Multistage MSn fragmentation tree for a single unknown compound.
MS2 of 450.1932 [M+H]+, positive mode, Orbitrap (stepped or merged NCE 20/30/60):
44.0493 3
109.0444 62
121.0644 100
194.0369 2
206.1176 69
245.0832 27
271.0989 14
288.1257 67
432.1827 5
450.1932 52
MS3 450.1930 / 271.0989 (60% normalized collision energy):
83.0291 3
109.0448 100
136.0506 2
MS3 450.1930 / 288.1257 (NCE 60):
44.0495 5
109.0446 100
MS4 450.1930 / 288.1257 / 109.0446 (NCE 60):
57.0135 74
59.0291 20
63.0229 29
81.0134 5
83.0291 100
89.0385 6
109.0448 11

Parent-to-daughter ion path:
C24H25FN5O3+, minus C10H13NO2 gives C14H12FN4O+
C24H25FN5O3+, minus C10H10O2 gives C14H15FN5O+, minus C7H9N5O gives C7H6F+
FORMULA	C24H24FN5O3
SMILES	COc1ccc(CCC(=O)NCCn2ncc3c(=O)n(Cc4ccccc4F)cnc32)cc1
